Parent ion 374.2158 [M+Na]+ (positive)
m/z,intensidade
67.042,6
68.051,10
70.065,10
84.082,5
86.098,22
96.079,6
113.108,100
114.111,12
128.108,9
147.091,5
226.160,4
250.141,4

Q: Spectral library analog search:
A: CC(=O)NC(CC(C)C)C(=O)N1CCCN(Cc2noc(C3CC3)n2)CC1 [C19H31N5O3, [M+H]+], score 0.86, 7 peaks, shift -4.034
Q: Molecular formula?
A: C17H29N5O3
Q: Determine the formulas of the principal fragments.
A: 128.108 C7H14NO+; 113.108 C6H13N2+; 96.079 C4H11NNa+; 86.098 C5H12N+; 84.082 C5H10N+; 70.065 C4H8N+; 68.051 C4H6N+; 67.042 C4H5N+
Q: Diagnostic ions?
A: 86.098 = leucine/isoleucine immonium
Q: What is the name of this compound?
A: N-[(2S)-4-methyl-1-{4-[(5-methyl-1,2,4-oxadiazol-3-yl)methyl]-1,4-diazepan-1-yl}-1-oxopentan-2-yl]acetamide
Q: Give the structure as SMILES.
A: CC(C)CC(NC(C)=O)C(=O)N1CCCN(Cc2noc(C)n2)CC1
Q: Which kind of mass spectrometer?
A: Bruker timsTOF Pro 2
Q: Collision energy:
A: 40 eV
Q: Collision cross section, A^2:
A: 187.8
